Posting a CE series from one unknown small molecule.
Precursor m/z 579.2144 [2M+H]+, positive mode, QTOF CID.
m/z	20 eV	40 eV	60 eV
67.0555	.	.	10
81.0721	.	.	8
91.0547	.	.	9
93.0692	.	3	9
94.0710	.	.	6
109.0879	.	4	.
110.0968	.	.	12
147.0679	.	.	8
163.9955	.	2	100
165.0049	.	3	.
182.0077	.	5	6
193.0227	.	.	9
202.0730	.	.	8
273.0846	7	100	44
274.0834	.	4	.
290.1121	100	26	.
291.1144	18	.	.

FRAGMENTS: 273.0846 C12H12F3N2O2+; 163.9955 C5HF3NO2+; 110.0968 C7H12N+
FORMULA: C12H14F3N3O2
SMILES: NC1CN(C(=O)c2coc(C(F)(F)F)n2)CC12CCC2
